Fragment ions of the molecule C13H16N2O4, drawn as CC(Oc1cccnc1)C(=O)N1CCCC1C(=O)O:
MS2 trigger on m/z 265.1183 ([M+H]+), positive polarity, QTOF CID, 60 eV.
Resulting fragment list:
    96.0451 [100] <C5H6NO+>
    70.0654 [30] <C4H8N+>
    96.0813 [12] <C6H10N+>
    68.0500 [9] <C4H6N+>
    78.0343 [6] <C5H4N+>
    142.0891 [2]
CCS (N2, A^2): 155.8
